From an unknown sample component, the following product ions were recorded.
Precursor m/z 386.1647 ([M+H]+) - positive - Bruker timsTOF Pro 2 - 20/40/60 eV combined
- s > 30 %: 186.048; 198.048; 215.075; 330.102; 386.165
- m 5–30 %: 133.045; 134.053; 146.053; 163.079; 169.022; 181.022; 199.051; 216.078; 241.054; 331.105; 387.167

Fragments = 215.075 C10H13ClFN2+, 198.048 C10H10ClFN+, 186.048 C9H10ClFN+
Formula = C18H25ClFN3O3
Groups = carboxylic acid, tertiary amine, urea, benzene ring, pyrrolidine, aryl fluoride, aryl chloride
Smiles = CC(C)(C)N1CCC(NC(=O)NCCC(=O)O)C1c1ccc(Cl)c(F)c1
Name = 3-({[1-tert-butyl-2-(4-chloro-3-fluorophenyl)pyrrolidin-3-yl]carbamoyl}amino)propanoic acid
